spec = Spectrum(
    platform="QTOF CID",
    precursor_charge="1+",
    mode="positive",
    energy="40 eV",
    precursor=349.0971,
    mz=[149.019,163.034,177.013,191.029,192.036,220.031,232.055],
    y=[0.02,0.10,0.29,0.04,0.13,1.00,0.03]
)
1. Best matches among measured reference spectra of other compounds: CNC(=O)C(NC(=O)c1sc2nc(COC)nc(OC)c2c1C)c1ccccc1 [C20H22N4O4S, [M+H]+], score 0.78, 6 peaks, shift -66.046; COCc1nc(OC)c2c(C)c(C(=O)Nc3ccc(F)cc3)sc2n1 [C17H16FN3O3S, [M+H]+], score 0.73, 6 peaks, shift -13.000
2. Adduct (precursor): [M+H]+
3. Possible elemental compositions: C15H13F5N2O2 (+0.3 ppm), C15H16N4O4S (+1.7 ppm), C9H21ClN4O6S (+8.0 ppm), C13H15F3N4O2S (+8.7 ppm); 107 CHNOPSFCl formulas within 10 ppm
4. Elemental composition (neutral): C15H16N4O4S
5. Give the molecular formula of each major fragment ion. 220.031 C10H8N2O2S+, 192.036 C9H8N2OS+, 177.013 C8H5N2OS+
6. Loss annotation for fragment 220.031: C5H9N2O2
7. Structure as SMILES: COCc1nc(OC)c2c(C)c(C(=O)Nc3conc3C)sc2n1
